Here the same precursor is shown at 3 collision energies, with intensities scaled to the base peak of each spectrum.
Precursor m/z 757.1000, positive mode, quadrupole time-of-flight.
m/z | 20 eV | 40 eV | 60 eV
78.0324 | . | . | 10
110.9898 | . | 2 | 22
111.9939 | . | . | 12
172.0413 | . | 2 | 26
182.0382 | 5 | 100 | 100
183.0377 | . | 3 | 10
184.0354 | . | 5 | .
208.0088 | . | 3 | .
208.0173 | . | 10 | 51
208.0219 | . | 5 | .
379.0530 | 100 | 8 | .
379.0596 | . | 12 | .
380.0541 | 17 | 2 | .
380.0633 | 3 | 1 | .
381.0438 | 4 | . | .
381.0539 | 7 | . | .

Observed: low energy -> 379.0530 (C15H15N4O4S2+) base peak; high energy -> 182.0382 (C7H8N3OS+) base peak.
{"adduct": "[2M+H]+", "fragments": "379.0530 C15H15N4O4S2+; 208.0173 C8H6N3O2S+; 182.0382 C7H8N3OS+; 110.9898 C5H3OS+", "formula": "C15H14N4O4S2", "smiles": "CS(=O)(=O)c1cccc(NC(=O)NCc2noc(-c3cccs3)n2)c1"}
